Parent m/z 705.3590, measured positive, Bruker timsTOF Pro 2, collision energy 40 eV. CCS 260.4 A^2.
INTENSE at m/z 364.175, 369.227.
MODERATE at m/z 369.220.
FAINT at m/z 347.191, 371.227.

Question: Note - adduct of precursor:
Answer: [2M+Na]+
Question: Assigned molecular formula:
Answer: C18H23N5O2
Question: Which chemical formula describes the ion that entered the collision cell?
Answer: C36H46N10NaO4+
